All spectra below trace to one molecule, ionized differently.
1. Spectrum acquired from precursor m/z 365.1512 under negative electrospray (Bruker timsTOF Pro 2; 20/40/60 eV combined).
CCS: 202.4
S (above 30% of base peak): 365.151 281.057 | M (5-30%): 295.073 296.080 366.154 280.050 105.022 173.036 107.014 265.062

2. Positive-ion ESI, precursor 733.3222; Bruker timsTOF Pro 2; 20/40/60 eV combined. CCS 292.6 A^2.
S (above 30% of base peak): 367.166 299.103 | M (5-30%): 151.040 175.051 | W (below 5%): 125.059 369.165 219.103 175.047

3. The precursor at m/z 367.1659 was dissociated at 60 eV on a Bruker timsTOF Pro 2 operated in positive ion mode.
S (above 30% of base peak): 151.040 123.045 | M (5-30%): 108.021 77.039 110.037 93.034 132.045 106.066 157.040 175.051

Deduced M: 366.1585 from 365.1512 as [M-H]-; 366.1575 from 733.3222 as [2M+H]+; 366.1586 from 367.1659 as [M+H]+.
What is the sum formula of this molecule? C21H22N2O4
Annotate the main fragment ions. from the [M-H]- precursor, 296.080 C16H12N2O4-, 295.073 C16H11N2O4-, 281.057 C15H9N2O4-, 280.050 C15H8N2O4-, 173.036 C9H5N2O2-
Structure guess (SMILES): COc1cc(C(=O)Nc2ccc3c(c2)C(=O)NC3)ccc1OC1CCCC1
